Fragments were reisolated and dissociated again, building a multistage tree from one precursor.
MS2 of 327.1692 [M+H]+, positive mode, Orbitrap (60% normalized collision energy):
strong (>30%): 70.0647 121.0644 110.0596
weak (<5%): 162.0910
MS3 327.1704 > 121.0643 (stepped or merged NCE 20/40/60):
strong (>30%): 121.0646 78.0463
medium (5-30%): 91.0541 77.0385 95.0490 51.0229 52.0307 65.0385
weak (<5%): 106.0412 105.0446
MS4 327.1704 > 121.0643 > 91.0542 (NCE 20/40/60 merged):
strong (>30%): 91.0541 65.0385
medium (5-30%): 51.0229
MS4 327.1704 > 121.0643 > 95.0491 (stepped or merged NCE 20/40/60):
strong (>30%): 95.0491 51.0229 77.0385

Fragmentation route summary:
C19H23N2O3+ -(C11H14N2O2)-> C8H9O+ -(CH2O)-> C7H7+
C19H23N2O3+ -(C11H14N2O2)-> C8H9O+ -(C2H2)-> C6H7O+
1. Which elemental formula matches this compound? C19H22N2O3
2. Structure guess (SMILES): COc1ccc(CC(=O)N2CCC(Oc3ccc(C)cn3)C2)cc1
